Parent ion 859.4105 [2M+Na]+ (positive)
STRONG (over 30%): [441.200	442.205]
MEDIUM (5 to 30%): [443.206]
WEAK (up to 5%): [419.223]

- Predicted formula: C22H30N2O6
- Formula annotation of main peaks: 441.200 C22H30N2NaO6+
- Which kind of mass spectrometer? Bruker timsTOF Pro 2
- Which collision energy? 20 eV
- Collision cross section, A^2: 287.7
